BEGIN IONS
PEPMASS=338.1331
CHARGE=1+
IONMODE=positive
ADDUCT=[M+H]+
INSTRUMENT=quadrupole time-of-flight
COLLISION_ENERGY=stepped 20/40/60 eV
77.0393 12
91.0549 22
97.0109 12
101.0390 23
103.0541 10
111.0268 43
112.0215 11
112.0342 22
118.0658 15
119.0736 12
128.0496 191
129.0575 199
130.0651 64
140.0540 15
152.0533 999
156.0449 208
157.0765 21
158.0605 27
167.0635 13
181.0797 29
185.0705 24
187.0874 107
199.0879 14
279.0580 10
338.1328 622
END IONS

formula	C19H19N3OS
groups	amide, benzene ring, pyridine, thiazole
smiles	CN(Cc1nc2c(s1)CCCC2)C(=O)c1ccc2ncccc2c1
name	N-methyl-N-[(4,5,6,7-tetrahydro-1,3-benzothiazol-2-yl)methyl]quinoline-6-carboxamide
